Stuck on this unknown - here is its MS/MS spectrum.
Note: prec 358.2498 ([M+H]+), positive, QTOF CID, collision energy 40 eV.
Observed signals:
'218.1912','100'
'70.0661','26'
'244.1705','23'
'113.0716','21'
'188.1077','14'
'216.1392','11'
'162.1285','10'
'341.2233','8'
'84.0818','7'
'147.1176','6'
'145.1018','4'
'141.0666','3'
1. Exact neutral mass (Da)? 357.2416
2. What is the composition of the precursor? C21H32N3O2+
3. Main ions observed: 244.1705 C16H22NO+, 218.1912 C15H24N+, 70.0661 C4H8N+
4. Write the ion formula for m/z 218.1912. C15H24N+
5. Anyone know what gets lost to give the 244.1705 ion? C5H10N2O
6. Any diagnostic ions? 84.0818 = tetrahydropyridinium (piperidine type); 70.0661 = pyrrolinium (proline/pyrrolidine immonium)
7. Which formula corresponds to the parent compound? C21H31N3O2
8. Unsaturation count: 8
9. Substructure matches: amide; urea; benzene ring; piperidine; pyrrolidine
10. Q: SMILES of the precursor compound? c1(C2CCN(C(=O)C3CCCN3C(N)=O)CC2)ccc(C(C)(C)C)cc1
